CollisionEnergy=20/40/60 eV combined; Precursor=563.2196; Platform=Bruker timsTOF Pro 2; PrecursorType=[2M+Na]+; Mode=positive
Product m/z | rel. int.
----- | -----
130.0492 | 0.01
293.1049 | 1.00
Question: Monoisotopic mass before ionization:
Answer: 270.1150
Question: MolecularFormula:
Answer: C11H18N4O2S
